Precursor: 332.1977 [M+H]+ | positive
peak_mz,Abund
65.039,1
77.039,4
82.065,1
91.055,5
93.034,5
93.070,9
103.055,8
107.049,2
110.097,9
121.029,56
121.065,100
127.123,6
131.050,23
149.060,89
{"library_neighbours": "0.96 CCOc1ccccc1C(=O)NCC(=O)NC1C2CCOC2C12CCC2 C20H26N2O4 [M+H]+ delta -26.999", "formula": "C18H25N3O3", "smiles": "CCOc1ccccc1C(=O)NCC(=O)NC1CCN(C2CC2)C1", "instrument": "Bruker timsTOF Pro 2", "collision_energy": "40 eV", "ccs": "183.6"}
